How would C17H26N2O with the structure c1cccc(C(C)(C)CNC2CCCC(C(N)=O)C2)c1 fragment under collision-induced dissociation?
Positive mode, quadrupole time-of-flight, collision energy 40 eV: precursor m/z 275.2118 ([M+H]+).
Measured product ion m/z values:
large, over 30% | 91.0547 [C7H7+] 126.0919 [C7H12NO+]
medium, 5 to 30% | 83.0859 [C6H11+] 81.0703 [C6H9+] 105.0703 [C8H9+]
small, up to 5% | 108.0812 [C7H10N+] 133.1018 [C10H13+] 98.0969 [C6H12N+] 138.0913 [C8H12NO+] 109.0650 [C7H9O+]
CCS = 165.5
